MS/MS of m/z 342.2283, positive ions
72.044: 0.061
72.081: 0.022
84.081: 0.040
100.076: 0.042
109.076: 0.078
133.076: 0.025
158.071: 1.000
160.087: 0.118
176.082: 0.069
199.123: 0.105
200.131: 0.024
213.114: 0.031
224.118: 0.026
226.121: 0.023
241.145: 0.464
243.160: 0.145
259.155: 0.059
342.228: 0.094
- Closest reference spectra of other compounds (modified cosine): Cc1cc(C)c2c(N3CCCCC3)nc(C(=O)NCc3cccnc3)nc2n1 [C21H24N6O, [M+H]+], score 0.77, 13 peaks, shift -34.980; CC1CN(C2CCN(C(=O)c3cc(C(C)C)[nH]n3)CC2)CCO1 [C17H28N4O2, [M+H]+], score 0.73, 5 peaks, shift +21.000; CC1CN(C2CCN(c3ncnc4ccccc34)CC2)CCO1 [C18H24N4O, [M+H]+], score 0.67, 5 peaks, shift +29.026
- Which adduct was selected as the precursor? [M+H]+
- Candidate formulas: C11H31N7O3S (+0.3 ppm), C19H27N5O (-1.6 ppm), C14H27F4N5 (+2.2 ppm), C16H33F2NO2S (+3.0 ppm); 10 CHNOPSFCl formulas within 5 ppm
- What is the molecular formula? C19H27N5O
- Formula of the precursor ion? C19H28N5O+
- Which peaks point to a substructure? 84.081 = tetrahydropyridinium (piperidine type)
- Give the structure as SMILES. CCN(CC)C(=O)c1nc(N2CCCCC2)c2c(C)cc(C)nc2n1
- State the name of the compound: N,N-DIETHYL-5,7-DIMETHYL-4-(PIPERIDIN-1-YL)PYRIDO[2,3-D]PYRIMIDINE-2-CARBOXAMIDE
- Instrument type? Orbitrap ID-X
- Energy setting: NCE 60
